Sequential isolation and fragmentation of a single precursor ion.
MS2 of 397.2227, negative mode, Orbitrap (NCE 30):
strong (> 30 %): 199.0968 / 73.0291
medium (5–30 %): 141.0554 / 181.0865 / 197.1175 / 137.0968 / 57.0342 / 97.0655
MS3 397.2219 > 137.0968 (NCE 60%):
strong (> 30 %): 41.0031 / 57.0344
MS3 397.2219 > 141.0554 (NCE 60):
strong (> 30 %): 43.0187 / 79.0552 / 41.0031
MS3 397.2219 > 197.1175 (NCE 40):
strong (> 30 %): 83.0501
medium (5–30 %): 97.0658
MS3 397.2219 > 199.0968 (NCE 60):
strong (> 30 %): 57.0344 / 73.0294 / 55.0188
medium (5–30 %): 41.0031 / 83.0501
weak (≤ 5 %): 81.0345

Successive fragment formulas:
C21H33O7- -(C12H20O6)-> C9H13O-
C21H33O7- -(C14H24O4)-> C7H9O3-
C21H33O7- -(C10H16O4)-> C11H17O3-
C21H33O7- -(C11H18O3)-> C10H15O4-
{"adduct": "[M-H]-", "formula": "C21H34O7", "smiles": "CCC(CC1CCC(C(C)C(=O)O)O1)OC(=O)C(C)C1CCC(CC(C)=O)O1"}
